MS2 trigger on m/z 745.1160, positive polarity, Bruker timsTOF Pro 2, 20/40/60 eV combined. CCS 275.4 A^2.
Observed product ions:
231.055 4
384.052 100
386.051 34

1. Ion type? [2M+Na]+
2. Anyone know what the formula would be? C17H13ClFN3O3
3. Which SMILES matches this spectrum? CC(Oc1ccc(F)cc1)C(=O)Nc1nonc1-c1ccc(Cl)cc1
